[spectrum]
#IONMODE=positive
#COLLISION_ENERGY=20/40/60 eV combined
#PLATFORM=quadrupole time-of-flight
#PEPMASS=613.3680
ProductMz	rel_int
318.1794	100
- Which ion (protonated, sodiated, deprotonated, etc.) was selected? [2M+Na]+
- From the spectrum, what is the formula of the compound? C15H25N3O3
